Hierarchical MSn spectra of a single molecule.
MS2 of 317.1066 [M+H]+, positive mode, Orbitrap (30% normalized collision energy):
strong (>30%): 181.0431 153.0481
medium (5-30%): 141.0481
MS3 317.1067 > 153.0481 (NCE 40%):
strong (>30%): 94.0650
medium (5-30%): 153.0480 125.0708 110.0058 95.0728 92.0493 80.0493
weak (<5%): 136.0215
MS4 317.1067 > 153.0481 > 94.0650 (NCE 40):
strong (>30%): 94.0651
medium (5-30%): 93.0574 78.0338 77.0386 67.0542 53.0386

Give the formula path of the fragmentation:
C15H17N4O2S+ -(C8H8N2O2)-> C7H9N2S+ -(CHNS)-> C6H8N+
Which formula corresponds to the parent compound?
C15H16N4O2S
What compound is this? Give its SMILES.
Cc1cc(C)nc(SCC(=O)NN=Cc2cccc(O)c2)n1
